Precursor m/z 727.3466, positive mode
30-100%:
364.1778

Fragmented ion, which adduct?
[2M+H]+
Exact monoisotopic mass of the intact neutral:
363.1695
Best-fit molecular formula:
C20H21N5O2
What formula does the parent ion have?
C40H43N10O4+
Fragment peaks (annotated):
364.1778 C20H22N5O2+
Instrument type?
Bruker timsTOF Pro 2
Which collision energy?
20 eV
Collision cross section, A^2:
251.4
